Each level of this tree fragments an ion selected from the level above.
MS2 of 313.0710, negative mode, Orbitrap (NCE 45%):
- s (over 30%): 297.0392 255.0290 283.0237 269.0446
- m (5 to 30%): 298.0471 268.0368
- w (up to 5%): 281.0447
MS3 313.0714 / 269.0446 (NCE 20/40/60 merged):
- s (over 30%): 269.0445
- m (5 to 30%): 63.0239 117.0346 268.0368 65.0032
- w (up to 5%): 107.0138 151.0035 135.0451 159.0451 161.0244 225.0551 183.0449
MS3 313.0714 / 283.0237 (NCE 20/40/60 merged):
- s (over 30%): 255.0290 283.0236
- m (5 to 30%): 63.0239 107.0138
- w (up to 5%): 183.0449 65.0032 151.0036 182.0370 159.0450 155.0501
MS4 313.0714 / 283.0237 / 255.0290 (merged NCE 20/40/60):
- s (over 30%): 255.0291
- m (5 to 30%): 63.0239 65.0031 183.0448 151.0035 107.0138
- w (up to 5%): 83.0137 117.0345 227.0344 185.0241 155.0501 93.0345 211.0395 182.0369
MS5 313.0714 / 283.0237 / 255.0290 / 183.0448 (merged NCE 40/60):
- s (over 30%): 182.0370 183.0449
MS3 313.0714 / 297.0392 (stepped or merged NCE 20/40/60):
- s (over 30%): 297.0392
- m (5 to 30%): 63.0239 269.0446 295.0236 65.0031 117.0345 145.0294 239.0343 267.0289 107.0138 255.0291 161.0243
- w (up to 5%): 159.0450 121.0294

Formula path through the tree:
C17H13O6-, minus C2H4O gives C15H9O5-
C17H13O6-, minus C2H6 gives C15H7O6-, minus CO gives C14H7O5-
C17H13O6-, minus CH4 gives C16H9O6-
ADDUCT	[M-H]-
FORMULA	C17H14O6
CLASS	Flavonoids / O-methylated flavonoids
SMILES	Oc1cc(O)c2c(=O)cc(-c3ccc(OC)c(OC)c3)oc2c1
NAME	4'-METHYLCHRYSOERIOL
